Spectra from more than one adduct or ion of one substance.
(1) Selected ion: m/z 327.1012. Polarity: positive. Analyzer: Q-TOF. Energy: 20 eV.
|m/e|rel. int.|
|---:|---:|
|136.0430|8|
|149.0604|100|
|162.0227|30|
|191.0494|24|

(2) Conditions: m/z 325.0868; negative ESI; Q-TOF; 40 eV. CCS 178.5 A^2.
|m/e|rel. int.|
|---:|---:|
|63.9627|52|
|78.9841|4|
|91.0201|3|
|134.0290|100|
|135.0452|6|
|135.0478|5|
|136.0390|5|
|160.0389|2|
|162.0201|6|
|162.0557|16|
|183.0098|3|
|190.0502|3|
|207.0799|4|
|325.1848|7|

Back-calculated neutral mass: 326.0939 from 327.1012 as [M+H]+, 326.0941 from 325.0868 as [M-H]-.
Formula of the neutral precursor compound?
C14H18N2O5S
Which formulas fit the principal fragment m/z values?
from the [M+H]+ precursor, 162.0227 C5H8NO3S+, 149.0604 C9H9O2+, 136.0430 C4H10NO2S+
Structure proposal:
O=C(NCc1ccc2c(c1)OCCO2)N1CCS(=O)(=O)CC1
